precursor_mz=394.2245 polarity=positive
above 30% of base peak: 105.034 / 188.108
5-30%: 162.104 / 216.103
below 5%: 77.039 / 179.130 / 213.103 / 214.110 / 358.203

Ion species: [M+H]+. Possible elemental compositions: C14H29ClFN9O (+1.2 ppm), C22H27N5O2 (+1.9 ppm), C19H31N5O2S (-6.7 ppm), C13H30F3N5O5 (-6.8 ppm), C20H37Cl2NO2 (-7.4 ppm); 45 CHNOPSFCl formulas within 10 ppm. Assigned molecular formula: C22H27N5O2. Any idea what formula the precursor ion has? C22H28N5O2+. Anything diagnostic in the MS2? 105.034 = benzoyl, 77.039 = phenyl. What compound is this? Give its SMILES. O=C(NCc1nnc(C2CC2)n1C1CC1)C1CCCCN1C(=O)c1ccccc1. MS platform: Bruker timsTOF Pro 2. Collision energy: 40 eV. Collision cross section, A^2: 197.7.
